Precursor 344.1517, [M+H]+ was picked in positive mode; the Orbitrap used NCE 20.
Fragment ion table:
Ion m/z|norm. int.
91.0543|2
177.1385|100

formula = C19H22ClN3O
fragments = 177.1385 C11H17N2+
smiles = O=C(NCc1ccc(Cl)cc1)N1CCN(Cc2ccccc2)CC1
